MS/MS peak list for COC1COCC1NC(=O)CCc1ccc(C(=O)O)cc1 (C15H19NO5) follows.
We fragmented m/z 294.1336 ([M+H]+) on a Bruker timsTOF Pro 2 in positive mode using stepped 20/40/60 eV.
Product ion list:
{"MZ": [69.033, 71.049, 74.060, 77.038, 79.054, 86.060, 91.055, 103.055, 105.070, 107.050, 118.087, 131.050, 135.044, 149.060, 176.072, 177.055, 194.082, 218.082, 276.123, 294.134],
 "intensity": [53, 32, 47, 214, 153, 71, 34, 270, 366, 250, 999, 359, 197, 424, 85, 36, 43, 58, 194, 785]}
